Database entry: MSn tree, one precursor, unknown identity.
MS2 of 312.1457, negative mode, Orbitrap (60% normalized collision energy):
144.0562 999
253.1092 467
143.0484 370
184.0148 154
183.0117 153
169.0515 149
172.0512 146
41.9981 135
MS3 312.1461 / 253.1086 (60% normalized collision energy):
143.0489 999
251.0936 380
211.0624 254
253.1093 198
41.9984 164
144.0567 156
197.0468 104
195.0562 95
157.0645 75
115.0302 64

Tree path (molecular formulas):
C16H18N5O2-, minus C2H5NO gives C14H13N4O-
- What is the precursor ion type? [M-H]-
- What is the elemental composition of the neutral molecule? C16H19N5O2
- Inferred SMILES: CNC(=O)C1CCCCN1C(=O)c1cccc(-c2ncn[nH]2)c1
